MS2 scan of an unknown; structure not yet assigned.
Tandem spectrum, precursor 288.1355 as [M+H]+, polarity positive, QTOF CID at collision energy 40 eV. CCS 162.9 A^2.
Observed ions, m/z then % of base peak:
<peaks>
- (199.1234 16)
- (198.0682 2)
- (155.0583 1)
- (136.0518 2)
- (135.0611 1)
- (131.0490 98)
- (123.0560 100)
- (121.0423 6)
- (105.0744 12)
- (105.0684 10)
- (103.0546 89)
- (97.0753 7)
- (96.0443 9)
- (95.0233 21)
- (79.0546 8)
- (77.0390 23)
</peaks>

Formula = C15H17N3O3
Name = 3-{2-[(1-ethyl-1H-pyrazol-4-yl)formamido]ethyl}benzoic acid
Smiles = CCn1cc(C(=O)NCCc2cccc(C(=O)O)c2)cn1
